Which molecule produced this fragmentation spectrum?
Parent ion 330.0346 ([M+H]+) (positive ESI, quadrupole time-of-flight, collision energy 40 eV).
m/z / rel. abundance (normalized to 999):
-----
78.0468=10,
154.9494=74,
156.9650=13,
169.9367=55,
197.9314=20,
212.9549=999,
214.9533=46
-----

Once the [M+H]+ adduct is accounted for, M = 330.0346 - 1.0073 = 329.0273 Da.
Allowing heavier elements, C13H16BrNO4 fits at +3.2 ppm (RDBE 6).
With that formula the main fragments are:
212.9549 C8H6BrO2+, loss of C5H11NO2
169.9367 C6H3BrO+, loss of C7H14NO3
154.9494 C6H4Br+, loss of C7H13NO4
Portions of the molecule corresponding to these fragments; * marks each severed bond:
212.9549 *C(=O)c1ccc(Br)cc1OC
169.9367 *Oc1cc(Br)ccc1*
154.9494 *c1ccc(Br)cc1*
Final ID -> COc1cc(Br)ccc1C(=O)NCC(C)(C)C(=O)O | C13H16BrNO4
